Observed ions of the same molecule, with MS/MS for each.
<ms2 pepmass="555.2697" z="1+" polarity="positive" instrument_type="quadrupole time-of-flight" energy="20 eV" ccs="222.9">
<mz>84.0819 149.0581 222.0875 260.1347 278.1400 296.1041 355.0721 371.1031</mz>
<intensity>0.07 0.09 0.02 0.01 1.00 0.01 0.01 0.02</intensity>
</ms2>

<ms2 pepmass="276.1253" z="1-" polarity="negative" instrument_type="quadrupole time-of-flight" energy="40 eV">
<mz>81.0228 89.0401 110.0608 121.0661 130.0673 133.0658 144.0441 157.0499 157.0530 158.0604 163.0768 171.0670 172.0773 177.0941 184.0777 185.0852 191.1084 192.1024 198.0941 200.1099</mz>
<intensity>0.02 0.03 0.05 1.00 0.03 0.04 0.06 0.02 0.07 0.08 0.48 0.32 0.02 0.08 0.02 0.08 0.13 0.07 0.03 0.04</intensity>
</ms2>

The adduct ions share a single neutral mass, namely 277.1312 from 555.2697 as [2M+H]+; 277.1326 from 276.1253 as [M-H]-.
{"formula": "C15H19NO4", "fragments": "from the [2M+H]+ precursor, 278.1400 C15H20NO4+, 149.0581 C9H9O2+, 84.0819 C5H10N+", "smiles": "COCc1cccc(C(=O)N(C2CC2)C(C)C(=O)O)c1"}
